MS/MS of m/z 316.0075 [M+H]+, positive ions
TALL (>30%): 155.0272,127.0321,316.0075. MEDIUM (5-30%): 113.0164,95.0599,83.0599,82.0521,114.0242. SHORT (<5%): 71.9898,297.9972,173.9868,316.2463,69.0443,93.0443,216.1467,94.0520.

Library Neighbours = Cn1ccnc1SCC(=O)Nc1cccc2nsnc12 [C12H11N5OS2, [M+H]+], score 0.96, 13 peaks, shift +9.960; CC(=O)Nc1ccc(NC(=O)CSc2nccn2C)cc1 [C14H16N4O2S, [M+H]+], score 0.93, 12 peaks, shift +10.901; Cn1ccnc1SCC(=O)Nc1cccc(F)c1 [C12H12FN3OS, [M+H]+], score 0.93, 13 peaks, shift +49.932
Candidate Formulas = C9H14ClNO5S2 (+0.1 ppm), C7H8ClF2N5O3S (-0.7 ppm), C12H11Cl2N3OS (+0.7 ppm), C14H5NO8 (-4.1 ppm); 37 CHNOPSFCl formulas within 5 ppm
Formula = C12H11Cl2N3OS
Fragments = 297.9972 C12H10Cl2N3S+; 155.0272 C6H7N2OS+; 127.0321 C5H7N2S+; 114.0242 C4H6N2S+; 113.0164 C4H5N2S+; 83.0599 C4H7N2+; 82.0521 C4H6N2+; 71.9898 C2H2NS+
Neutral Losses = H2O (water) to 297.9972
Smiles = Cn1ccnc1SCC(=O)Nc1cc(Cl)cc(Cl)c1
Instrument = Orbitrap ID-X
Collision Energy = NCE 20/30/60 merged
